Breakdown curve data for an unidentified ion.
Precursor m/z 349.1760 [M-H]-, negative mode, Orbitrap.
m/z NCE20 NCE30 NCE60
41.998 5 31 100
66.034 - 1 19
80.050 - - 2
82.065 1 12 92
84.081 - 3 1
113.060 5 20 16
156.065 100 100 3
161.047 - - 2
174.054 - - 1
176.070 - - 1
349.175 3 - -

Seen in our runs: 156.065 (C7H10NO3-) tops the low-energy scan, 41.998 (CNO-) tops the high-energy scan.
FRAGMENTS	156.065 C7H10NO3-, 41.998 CNO-
FORMULA	C18H26N2O5
CLASS	Organic acids and derivatives > Carboxylic acids and derivatives
SMILES	COc1cc2c(cc1OC)CN(C(=O)NC(CC(C)C)C(=O)O)CC2
